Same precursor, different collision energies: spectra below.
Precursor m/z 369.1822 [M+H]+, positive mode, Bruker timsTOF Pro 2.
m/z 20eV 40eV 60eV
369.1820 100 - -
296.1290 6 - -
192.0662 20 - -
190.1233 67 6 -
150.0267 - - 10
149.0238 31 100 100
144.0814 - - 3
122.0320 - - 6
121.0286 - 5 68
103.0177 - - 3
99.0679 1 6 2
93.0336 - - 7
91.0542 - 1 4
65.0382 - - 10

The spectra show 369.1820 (C21H25N2O4+) as the strongest signal at low energy, with 149.0238 (C8H5O3+) taking its place at high energy.
Key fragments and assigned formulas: 192.0662 C10H10NO3+, 190.1233 C12H16NO+, 149.0238 C8H5O3+, 121.0286 C7H5O2+. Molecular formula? C21H24N2O4. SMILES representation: CN(CC1OCCN(C)C1c1ccccc1)C(=O)c1cccc(C(=O)O)c1.
